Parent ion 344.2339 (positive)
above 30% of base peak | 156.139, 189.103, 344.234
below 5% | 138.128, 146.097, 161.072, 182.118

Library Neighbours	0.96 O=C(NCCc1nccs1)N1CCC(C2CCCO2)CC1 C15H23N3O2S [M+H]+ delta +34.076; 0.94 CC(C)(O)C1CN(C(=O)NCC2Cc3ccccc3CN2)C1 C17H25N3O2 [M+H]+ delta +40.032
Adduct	[M+H]+
Neutral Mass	343.2260
Candidate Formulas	C13H29N9S (-0.1 ppm), C15H32F3N3S (-0.8 ppm), C17H30FN3O3 (-1.4 ppm), C20H29N3O2 (+1.9 ppm), C25H29N (-9.8 ppm); 21 CHNOPSFCl formulas within 10 ppm
Formula	C20H29N3O2
Fragments	189.103 C11H13N2O+; 156.139 C9H18NO+
Smiles	c1(N2CCC(NC(=O)N3CCC(C4CCCO4)CC3)C2)ccccc1
Name	4-(oxolan-2-yl)-N-(1-phenylpyrrolidin-3-yl)piperidine-1-carboxamide
Instrument	Bruker timsTOF Pro 2
Collision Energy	20 eV
Ccs	191.0
